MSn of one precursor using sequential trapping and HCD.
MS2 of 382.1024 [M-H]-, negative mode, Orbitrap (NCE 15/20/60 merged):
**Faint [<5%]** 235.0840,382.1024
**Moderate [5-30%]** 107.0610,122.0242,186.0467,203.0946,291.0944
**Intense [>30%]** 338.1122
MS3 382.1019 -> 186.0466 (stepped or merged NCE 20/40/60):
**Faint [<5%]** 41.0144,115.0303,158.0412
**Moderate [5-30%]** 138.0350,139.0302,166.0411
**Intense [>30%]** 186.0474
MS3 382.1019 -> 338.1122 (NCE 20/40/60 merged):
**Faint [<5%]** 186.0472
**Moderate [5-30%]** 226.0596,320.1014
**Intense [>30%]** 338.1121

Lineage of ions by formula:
C17H15F3N3O4- -(CO2)-> C16H15F3N3O2-
1. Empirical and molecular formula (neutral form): C17H16F3N3O4
2. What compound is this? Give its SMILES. O=C(O)c1cnn(-c2cccc(NC(=O)C3CCCOC3)c2)c1C(F)(F)F
